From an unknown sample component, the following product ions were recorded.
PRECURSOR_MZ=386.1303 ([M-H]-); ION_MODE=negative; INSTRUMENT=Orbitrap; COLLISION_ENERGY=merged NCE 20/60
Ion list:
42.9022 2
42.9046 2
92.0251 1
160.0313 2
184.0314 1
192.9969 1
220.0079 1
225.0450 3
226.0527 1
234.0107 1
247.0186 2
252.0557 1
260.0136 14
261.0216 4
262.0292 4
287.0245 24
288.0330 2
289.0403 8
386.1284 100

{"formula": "C18H19ClFN7", "groups": "tertiary amine, aniline nitrogen, benzene ring, piperidine, pyrimidine, aryl fluoride, aryl chloride", "smiles": "CN1CCC(Nc2ncc3ncnc(Nc4ccc(F)c(Cl)c4)c3n2)CC1", "name": "Falnidamol"}
